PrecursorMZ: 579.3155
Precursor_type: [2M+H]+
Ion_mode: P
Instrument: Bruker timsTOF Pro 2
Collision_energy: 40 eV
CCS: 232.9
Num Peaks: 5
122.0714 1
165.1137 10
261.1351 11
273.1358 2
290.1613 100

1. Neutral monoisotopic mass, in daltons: 289.1539
2. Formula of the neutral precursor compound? C14H19N5O2
3. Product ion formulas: 290.1613 C14H20N5O2+; 261.1351 C13H17N4O2+; 165.1137 C8H13N4+
4. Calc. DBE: 8
5. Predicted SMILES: O=C1CCC(C(=O)N2CCN(c3ncccn3)CC2)CN1
